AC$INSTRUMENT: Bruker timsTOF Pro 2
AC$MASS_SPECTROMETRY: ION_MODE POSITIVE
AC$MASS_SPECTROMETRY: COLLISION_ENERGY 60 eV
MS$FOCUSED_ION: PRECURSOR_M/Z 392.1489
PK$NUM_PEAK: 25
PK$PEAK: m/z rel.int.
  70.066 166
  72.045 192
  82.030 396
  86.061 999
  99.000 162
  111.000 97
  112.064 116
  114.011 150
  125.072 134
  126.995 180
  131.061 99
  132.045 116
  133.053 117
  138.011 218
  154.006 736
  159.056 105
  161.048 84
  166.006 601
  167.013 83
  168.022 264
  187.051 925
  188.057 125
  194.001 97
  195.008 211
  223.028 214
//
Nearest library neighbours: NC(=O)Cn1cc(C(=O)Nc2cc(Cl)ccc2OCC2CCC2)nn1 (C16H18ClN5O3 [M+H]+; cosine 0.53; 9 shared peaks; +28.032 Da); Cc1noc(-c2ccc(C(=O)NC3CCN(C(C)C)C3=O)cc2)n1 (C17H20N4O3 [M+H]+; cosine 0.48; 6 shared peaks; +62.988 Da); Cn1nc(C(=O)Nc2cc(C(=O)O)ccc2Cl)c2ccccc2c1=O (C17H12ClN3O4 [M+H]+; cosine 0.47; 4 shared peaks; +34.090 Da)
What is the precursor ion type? [M+H]+
Molecule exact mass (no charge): 391.1411
State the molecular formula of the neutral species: C18H22ClN5O3
Key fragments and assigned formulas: 166.006 C8H5ClNO+; 154.006 C7H5ClNO+; 86.061 C4H8NO+
Structure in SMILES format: n1nc(C(=O)Nc2cc(Cl)ccc2OCC2CCC2)cn1CC(=O)N(C)C
